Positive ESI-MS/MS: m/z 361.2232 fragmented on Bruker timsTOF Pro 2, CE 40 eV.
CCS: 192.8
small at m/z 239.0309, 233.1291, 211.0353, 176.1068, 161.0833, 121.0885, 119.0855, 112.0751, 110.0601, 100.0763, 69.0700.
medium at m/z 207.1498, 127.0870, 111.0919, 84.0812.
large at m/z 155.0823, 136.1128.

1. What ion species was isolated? [M+H]+
2. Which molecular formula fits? C19H28N4O3
3. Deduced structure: c1(C)cc(C)cc(C)c1NC(=O)CN(C)C(=O)NC1CCCCNC1=O
